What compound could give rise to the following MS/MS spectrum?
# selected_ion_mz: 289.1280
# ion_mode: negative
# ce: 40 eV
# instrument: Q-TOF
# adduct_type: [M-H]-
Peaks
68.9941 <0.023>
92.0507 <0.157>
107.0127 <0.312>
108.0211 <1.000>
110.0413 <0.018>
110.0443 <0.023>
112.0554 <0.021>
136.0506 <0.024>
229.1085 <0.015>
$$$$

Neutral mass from [M-H]-: 289.1280 + 1.0073 = 290.1353 Da.
Formula: C12H17F3N4O, -0.6 ppm, RDBE 5 (one of 23 candidates at 10 ppm).
Breaking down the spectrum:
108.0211 C4H2N3O-, loss of C8H14F3N
107.0127 C4H2F3-, loss of C8H14N4O
92.0507 C6H6N-, loss of C6H10F3N3O
Proposed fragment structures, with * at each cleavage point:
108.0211 *C(=O)Nc1cnn(*)c1
Everything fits CCn1cc(NC(=O)N2CCC(C(F)(F)F)CC2)cn1, a C12H17F3N4O molecule.
